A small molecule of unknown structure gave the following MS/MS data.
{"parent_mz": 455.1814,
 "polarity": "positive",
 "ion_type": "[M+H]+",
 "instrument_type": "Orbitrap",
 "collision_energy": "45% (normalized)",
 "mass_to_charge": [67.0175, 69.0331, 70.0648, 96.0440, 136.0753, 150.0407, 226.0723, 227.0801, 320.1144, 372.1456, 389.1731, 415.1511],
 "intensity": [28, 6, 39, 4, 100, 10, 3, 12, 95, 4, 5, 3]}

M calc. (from [M+H]+): 455.1814 - 1.0073 = 454.1741 Da
Mass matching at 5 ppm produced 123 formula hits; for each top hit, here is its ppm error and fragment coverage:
C19H23N10O2P -0.4 ppm, 100%
C20H23ClN10O -0.8 ppm, 100%
C25H22N6O3 -2.7 ppm, 100%
Tied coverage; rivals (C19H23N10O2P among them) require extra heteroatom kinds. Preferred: C25H22N6O3, -2.7 ppm, RDBE 18.
Assigned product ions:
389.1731 C21H21N6O2+, loss of C4H2O
372.1456 C21H18N5O2+, loss of C4H5NO
320.1144 C17H14N5O2+, loss of C8H9NO
150.0407 C5H4N5O+, loss of C20H19NO2
136.0753 C8H10NO+, loss of C17H13N5O2
96.0440 C5H6NO+, loss of C20H17N5O2
70.0648 C4H8N+, loss of C21H15N5O3; pyrrolinium (proline/pyrrolidine immonium)
69.0331 C4H5O+, loss of C21H18N6O2
67.0175 C4H3O+, loss of C21H20N6O2
The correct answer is Tirabrutinib, C25H22N6O3, SMILES CC#CC(=O)N1CCC(n2c(=O)n(-c3ccc(Oc4ccccc4)cc3)c3c(N)ncnc32)C1.
